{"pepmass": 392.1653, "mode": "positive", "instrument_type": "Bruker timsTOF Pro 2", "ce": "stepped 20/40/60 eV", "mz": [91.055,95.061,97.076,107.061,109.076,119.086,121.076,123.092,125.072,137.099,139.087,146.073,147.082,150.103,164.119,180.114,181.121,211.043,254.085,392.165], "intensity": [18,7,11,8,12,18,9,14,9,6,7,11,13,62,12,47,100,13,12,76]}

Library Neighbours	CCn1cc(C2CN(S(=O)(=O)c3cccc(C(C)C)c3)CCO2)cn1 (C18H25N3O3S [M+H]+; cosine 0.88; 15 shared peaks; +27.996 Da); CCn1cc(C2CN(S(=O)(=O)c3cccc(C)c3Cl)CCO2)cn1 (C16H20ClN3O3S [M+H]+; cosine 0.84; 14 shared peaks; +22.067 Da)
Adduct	[M+H]+
Candidate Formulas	C15H25N3O9 (-2.7 ppm), C19H25N3O4S (+3.7 ppm), C19H28F3NS2 (-9.0 ppm); 107 CHNOPSFCl formulas within 10 ppm
Formula	C19H25N3O4S
Diagnostic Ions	91.055 = benzyl/tropylium
Smiles	CCn1cc(C2CN(S(=O)(=O)c3cccc4c3OC(C)(C)C4)CCO2)cn1
Name	4-[(2,2-dimethyl-2,3-dihydro-1-benzofuran-7-yl)sulfonyl]-2-(1-ethyl-1H-pyrazol-4-yl)morpholine
